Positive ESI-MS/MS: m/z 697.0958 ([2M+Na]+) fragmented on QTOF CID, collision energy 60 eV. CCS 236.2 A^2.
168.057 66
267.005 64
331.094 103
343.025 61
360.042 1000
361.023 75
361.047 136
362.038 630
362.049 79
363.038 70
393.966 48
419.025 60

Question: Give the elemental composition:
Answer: C16H16ClNO3S
Question: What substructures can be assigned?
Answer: carboxylic acid, amide, benzene ring, piperidine, thiophene, aryl chloride
Question: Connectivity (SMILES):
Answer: C1CN(C(=O)Cc2csc3ccc(Cl)cc23)CCC1C(=O)O
